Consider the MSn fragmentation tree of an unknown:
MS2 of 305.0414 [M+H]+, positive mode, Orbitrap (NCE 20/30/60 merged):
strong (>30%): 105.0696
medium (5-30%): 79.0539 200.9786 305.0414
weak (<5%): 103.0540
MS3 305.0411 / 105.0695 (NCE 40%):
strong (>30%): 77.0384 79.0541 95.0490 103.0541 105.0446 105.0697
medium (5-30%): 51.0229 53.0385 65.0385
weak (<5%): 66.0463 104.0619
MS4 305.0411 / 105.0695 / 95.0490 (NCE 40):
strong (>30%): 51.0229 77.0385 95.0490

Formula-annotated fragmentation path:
C14H13N2O2S2+, minus C6H4N2O2S2 gives C8H9+
1. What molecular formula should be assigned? C14H12N2O2S2
2. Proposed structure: Cc1ccc(CSc2nc3[nH]c(O)cc(=O)c3s2)cc1
